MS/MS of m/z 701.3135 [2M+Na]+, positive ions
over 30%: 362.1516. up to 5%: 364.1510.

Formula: C16H25N3O3S
Instrument: Bruker timsTOF Pro 2
Collision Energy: 40 eV
Ccs: 259.5
